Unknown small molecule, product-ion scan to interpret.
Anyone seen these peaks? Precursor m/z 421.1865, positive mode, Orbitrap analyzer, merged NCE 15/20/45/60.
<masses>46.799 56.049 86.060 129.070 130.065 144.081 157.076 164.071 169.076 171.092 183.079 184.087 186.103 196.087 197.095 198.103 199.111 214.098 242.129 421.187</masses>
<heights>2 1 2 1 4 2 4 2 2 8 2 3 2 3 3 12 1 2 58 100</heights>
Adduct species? [M+H]+
What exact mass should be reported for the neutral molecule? 420.1798
Precursor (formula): C23H25N4O4+
Which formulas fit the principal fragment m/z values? 242.129 C14H16N3O+, 198.103 C12H12N3+, 157.076 C10H9N2+, 130.065 C9H8N+
Which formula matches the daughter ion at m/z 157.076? C10H9N2+
m/z 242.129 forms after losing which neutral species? C9H9NO3
Determine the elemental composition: C23H24N4O4
RDB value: 14
What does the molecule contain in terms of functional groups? amide; benzene ring; morpholine; pyrazole
Enter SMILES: O=C(Cn1cc(-c2ccccc2)c(N2CCOCC2)n1)Nc1ccc2c(c1)OCCO2
